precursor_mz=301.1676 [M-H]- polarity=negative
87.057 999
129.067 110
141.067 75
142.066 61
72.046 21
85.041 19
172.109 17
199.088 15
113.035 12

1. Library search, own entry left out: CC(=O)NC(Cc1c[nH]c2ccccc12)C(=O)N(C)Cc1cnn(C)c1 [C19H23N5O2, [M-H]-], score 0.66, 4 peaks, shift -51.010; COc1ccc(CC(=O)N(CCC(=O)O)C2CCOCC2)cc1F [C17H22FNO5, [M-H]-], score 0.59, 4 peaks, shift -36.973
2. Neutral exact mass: 302.1743
3. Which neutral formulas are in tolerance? C13H23FN4O3 (-1.8 ppm), C16H22N4O2 (+2.0 ppm), C16H30OS2 (+3.5 ppm), C15H26O6 (+6.4 ppm), C9H19FN10O (+7.1 ppm); 15 CHNOPSFCl formulas within 10 ppm
4. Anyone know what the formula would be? C16H22N4O2
5. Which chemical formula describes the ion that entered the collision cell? C16H21N4O2-
6. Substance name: (2S)-3-(1H-indol-3-yl)-N-methyl-2-[3-(methylamino)propanamido]propanamide
7. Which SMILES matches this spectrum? CNCCC(=O)NC(Cc1c[nH]c2ccccc12)C(=O)NC
8. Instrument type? Bruker timsTOF Pro 2
9. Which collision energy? 40 eV
10. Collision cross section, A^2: 169.9
